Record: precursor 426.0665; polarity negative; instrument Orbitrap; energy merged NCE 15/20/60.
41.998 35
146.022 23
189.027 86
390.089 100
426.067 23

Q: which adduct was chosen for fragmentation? [M+Cl]-
Mass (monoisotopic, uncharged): 391.0966
Elemental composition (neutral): C19H16F3N3OS
Molecular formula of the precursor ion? C19H16ClF3N3OS-
Annotated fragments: 390.089 C19H15F3N3OS-; 41.998 CNO-
SMILES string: c1cccc(-c2nc(CCNC(=O)c3ccc(C(F)(F)F)nc3)sc2C)c1
